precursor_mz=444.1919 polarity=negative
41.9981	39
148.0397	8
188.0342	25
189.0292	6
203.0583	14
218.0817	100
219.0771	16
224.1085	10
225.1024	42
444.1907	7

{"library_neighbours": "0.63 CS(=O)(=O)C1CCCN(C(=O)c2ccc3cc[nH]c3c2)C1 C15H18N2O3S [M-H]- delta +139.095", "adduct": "[M-H]-", "neutral_mass": "445.2002", "candidate_formulas": "C21H27F4N3O3 (+0.7 ppm), C18H32Cl2F3N5 (+1.1 ppm), C12H32N9O5PS (+1.6 ppm), C26H27N3O4 (-2.2 ppm), C16H28ClF4N7O (+2.6 ppm); 75 CHNOPSFCl formulas within 5 ppm", "formula": "C26H27N3O4", "fragments": "225.1024 C14H13N2O-, 224.1085 C15H14NO-, 219.0771 C11H11N2O3-, 218.0817 C12H12NO3-, 203.0583 C11H9NO3-, 148.0397 C8H6NO2-, 41.9981 CNO-", "rdbe": "15", "smiles": "COc1ccc(N2CC(NC(=O)NC(c3ccccc3)c3ccccc3)CC2=O)cc1OC", "instrument": "Orbitrap ID-X", "collision_energy": "stepped or merged NCE 20/30/60"}
